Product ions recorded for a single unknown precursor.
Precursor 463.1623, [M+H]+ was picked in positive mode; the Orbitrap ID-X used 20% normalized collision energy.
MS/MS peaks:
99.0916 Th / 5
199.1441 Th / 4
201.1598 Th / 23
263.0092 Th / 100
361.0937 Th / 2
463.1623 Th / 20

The [M+H]+ assignment implies a neutral mass of 463.1623 - 1.0073 = 462.1550 Da.
Elemental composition C24H28ClFN2O2S (+1.3 ppm, RDBE 11), picked from 143 formulas within 5 ppm.
How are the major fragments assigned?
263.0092 C14H9ClFS+, loss of C10H20N2O2
201.1598 C10H21N2O2+, loss of C14H8ClFS
199.1441 C10H19N2O2+, loss of C14H10ClFS
99.0916 C5H11N2+, loss of C19H18ClFO2S
Fragment-to-structure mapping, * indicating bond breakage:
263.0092 *C1Cc2cc(Cl)ccc2Sc2cc(F)ccc21
201.1598 *N1CCN(CCC2OCCCO2)CC1
199.1441 *N1CCN(CCC2OCCCO2)CC1
99.0916 *CN1CCN(*)CC1
Match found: C24H28ClFN2O2S / c1c(F)ccc2c1Sc1ccc(Cl)cc1CC2N1CCN(CCC2OCCCO2)CC1
Stereochemistry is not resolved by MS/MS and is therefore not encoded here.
